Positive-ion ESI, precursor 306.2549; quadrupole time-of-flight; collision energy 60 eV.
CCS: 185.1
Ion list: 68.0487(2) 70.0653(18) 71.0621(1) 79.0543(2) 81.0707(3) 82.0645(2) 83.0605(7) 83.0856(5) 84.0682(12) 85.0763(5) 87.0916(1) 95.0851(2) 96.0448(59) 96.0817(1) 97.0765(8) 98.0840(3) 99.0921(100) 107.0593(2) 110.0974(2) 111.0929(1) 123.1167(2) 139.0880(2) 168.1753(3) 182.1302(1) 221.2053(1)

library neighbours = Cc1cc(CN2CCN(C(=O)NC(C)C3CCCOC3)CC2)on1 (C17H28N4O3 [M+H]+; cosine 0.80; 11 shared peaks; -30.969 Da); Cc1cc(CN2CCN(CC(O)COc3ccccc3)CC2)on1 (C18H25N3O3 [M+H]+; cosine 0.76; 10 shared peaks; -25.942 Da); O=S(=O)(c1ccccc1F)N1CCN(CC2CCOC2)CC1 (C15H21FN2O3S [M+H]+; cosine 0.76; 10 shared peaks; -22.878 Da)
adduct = [M+H]+
formula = C18H31N3O
fragments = 99.0921 C5H11N2+; 96.0448 C5H6NO+; 70.0653 C4H8N+
smiles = c1(CN2CCN(CC3CCC(C)(C)CC3)CC2)cc(C)no1
name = 1-[(4,4-dimethylcyclohexyl)methyl]-4-[(3-methyl-1,2-oxazol-5-yl)methyl]piperazine
